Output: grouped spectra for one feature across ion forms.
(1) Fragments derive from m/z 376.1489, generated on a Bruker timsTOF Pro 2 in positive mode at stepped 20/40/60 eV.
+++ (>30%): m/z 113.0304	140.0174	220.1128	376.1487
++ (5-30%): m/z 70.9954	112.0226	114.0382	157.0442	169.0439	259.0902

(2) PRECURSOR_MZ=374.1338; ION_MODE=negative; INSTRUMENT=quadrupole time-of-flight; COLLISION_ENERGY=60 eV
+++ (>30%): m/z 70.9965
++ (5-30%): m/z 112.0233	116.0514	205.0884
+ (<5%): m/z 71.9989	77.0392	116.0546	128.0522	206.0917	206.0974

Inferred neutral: 375.1416 from 376.1489 as [M+H]+; 375.1411 from 374.1338 as [M-H]-
FORMULA: C22H21N3OS
FRAGMENTS: from the [M-H]- precursor, 206.0974 C15H12N-; 128.0522 C9H6N-; 116.0514 C8H6N-; 112.0233 C5H6NS-
SMILES: c1(C)nc(C)c(C(=O)NCC(c2ccccc2)c2c[nH]c3ccccc23)s1
